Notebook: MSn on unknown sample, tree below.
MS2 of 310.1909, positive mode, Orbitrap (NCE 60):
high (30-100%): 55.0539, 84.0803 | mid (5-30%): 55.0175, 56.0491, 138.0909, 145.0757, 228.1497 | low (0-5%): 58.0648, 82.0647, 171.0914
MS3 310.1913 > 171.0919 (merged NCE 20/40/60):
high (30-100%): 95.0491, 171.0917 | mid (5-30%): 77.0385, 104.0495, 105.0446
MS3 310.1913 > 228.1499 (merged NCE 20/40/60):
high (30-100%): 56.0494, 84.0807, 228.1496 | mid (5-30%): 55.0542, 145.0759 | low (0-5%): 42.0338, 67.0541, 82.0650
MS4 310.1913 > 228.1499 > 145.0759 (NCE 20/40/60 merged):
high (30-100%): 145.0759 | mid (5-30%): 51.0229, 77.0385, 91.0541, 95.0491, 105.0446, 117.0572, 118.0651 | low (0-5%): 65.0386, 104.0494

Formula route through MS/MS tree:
C19H24N3O+ -(C8H13NO)-> C11H11N2+
C19H24N3O+ -(C5H6O)-> C14H18N3+ -(C5H9N)-> C9H9N2+
Note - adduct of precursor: [M+H]+. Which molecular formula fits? C19H23N3O. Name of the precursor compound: 1-CYCLOBUTANECARBONYL-4-(1-PHENYL-1H-PYRAZOL-4-YL)PIPERIDINE. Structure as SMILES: O=C(C1CCC1)N1CCC(c2cnn(-c3ccccc3)c2)CC1.
